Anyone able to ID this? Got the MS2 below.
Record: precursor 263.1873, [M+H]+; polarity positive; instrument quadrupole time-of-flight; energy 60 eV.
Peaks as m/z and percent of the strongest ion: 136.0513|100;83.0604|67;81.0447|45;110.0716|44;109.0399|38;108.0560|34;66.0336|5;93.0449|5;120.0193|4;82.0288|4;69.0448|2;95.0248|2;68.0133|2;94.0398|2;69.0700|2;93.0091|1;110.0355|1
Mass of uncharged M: 262.1794
Neutral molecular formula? C14H22N4O
Double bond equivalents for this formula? 6
What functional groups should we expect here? urea, pyrimidine
Putative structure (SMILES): Cc1ncc(NC(=O)NCC2CCCCCC2)cn1
